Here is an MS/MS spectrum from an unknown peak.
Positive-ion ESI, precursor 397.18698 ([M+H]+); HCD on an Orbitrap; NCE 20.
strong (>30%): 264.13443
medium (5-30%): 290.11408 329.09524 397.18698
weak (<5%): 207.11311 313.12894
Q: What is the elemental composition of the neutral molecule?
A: C21H24N4O4
Q: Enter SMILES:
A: Cn1c(=O)c2cc(C(=O)NCc3ccccc3)n(CC3CCCO3)c2n(C)c1=O
